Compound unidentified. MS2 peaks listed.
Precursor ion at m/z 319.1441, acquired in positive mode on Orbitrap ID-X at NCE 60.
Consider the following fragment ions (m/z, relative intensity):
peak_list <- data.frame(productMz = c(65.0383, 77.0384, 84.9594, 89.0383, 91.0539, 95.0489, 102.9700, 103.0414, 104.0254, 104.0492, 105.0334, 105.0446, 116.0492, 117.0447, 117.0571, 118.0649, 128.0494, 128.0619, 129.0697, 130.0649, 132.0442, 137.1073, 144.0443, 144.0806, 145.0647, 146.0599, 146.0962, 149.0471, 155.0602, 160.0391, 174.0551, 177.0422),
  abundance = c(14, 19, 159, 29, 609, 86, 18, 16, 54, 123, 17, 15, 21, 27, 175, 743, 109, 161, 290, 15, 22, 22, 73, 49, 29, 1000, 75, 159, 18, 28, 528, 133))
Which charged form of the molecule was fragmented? [M+H]+. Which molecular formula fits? C20H18N2O2. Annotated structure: O=C(c1[nH]c2ccccc2c1OC)N1CC=C(c2ccccc2)C1.
